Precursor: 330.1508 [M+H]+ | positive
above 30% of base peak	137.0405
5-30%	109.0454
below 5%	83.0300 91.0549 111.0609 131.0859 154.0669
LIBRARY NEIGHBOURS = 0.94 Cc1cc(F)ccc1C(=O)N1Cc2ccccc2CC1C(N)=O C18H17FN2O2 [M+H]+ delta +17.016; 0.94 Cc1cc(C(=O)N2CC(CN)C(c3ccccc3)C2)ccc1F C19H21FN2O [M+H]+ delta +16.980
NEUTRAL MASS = 329.1427
FORMULA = C19H20FNO3
FRAGMENTS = 137.0405 C8H6FO+, 131.0859 C10H11+, 109.0454 C7H6F+
DIAGNOSTIC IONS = 109.0454 = fluorobenzyl
RDBE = 10
SMILES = CCC(CNC(=O)c1cccc(F)c1C)(C(=O)O)c1ccccc1
INSTRUMENT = Bruker timsTOF Pro 2
COLLISION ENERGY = 40 eV
CCS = 173.4
